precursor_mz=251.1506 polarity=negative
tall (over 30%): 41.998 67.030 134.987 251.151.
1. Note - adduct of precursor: [M-H]-
2. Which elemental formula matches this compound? C12H20N4O2
3. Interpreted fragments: 67.030 C3H3N2-; 41.998 CNO-
4. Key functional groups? alcohol, urea, piperidine, imidazole
5. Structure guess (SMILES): O=C(NCCn1ccnc1)N1CCCC(CO)C1
6. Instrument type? Orbitrap ID-X
7. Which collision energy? NCE 20%
